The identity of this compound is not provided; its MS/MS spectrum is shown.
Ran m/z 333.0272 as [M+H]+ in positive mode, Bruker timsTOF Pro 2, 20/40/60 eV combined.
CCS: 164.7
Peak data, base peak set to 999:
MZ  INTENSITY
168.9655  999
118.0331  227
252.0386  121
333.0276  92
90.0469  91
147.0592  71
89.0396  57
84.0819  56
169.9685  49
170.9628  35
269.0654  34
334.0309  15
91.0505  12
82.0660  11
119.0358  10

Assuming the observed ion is [M+H]+, M is 333.0272 - 1.0073 = 332.0199 Da.
The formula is C12H17BrN2O2S (+1.5 ppm, RDBE 5).
Assign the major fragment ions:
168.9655 C7H6Br+, loss of C5H12N2O2S
147.0592 C5H11N2OS+, loss of C7H7BrO
118.0331 C4H8NOS+, loss of C8H10BrNO
90.0469 C7H6+, loss of C5H12BrN2O2S
89.0396 C7H5+, loss of C5H13BrN2O2S
Cleavage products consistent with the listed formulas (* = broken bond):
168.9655 *Cc1ccc(Br)cc1
90.0469 *Cc1ccc(*)cc1
89.0396 *Cc1ccc(*)cc1
Hit: 1-{1-[(4-bromophenyl)methanesulfonyl]pyrrolidin-2-yl}methanamine, C12H17BrN2O2S, NCC1CCCN1S(=O)(=O)Cc1ccc(Br)cc1
